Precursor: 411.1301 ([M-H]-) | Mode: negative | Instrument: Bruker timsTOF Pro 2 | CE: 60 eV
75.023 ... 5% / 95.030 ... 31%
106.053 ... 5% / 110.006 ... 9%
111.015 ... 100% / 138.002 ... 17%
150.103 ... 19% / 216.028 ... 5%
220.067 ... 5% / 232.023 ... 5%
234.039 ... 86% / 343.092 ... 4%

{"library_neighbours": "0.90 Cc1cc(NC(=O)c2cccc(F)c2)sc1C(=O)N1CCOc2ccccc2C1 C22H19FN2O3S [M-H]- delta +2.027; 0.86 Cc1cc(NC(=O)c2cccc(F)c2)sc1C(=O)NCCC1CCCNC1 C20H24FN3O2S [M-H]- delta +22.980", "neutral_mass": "412.1369", "formula": "C21H21FN4O2S", "fragments": "234.039 C12H9FNOS-, 150.103 C8H12N3-, 138.002 C6H4NOS-, 110.006 C5H4NS-, 95.030 C6H4F-", "rdbe": "13", "smiles": "Cc1cc(NC(=O)c2cccc(F)c2)sc1C(=O)N1CCCCC1c1ncc[nH]1"}
